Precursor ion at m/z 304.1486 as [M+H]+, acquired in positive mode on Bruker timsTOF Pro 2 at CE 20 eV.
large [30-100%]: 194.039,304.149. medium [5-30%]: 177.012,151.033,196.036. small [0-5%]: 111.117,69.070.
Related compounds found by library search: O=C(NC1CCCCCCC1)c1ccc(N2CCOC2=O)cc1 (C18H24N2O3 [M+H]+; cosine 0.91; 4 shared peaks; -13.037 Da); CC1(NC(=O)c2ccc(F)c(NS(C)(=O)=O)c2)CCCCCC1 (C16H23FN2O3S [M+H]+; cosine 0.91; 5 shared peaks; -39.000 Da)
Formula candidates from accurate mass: C16H21N3OS (+2.6 ppm), C11H21F4N3S (+6.9 ppm), C18H19F2NO (-7.1 ppm); 29 CHNOPSFCl formulas within 10 ppm
Provide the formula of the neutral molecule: C16H21N3OS
What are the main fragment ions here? 194.039 C8H8N3OS+, 177.012 C8H5N2OS+, 151.033 C7H7N2S+
Compound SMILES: CC1CCC(NC(=O)c2ccc(-c3cc[nH]n3)s2)C(C)C1
Compound: N-(2,4-dimethylcyclohexyl)-5-(1H-pyrazol-3-yl)thiophene-2-carboxamide
